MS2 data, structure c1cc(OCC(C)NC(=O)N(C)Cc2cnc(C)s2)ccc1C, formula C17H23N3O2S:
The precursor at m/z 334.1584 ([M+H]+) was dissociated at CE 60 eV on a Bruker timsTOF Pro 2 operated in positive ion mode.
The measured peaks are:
112.0223   100, 100.0225   63, 70.9962   19, 91.0552   9, 121.0653   8, 141.0488   8, 102.0380   6, 127.0333   5, 77.0393   4, 115.0878   4, 107.0496   2
